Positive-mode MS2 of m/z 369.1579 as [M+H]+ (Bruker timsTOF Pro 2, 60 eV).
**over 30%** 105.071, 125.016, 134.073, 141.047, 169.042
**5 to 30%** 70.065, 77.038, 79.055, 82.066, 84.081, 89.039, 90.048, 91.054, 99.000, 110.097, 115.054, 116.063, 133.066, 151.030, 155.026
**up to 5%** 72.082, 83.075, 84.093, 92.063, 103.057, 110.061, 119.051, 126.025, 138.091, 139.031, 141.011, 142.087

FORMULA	C18H25ClN2O4
GROUPS	carboxylic acid, amide, tertiary amine, benzene ring, piperidine, aryl chloride
SMILES	Cc1ccc(Cl)c(OC(C)C(=O)N2CCC(N(C)CC(=O)O)CC2)c1
